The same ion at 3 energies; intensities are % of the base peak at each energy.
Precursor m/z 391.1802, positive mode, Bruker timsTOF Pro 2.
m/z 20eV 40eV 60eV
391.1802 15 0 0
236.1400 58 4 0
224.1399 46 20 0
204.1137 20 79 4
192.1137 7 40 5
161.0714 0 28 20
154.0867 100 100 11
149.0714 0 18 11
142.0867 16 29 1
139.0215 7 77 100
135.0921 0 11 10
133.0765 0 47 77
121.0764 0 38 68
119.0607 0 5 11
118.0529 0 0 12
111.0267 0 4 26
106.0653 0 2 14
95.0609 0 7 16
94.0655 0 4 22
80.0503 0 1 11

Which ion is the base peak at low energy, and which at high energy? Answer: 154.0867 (C8H12NO2+) and 139.0215 (C7H7OS+), respectively.
Which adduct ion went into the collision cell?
[M+H]+
Assigned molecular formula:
C19H26N4O3S
Predicted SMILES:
COCCN1C(=O)CC(CNC(=O)c2csc(C)c2C)C1c1cnn(C)c1
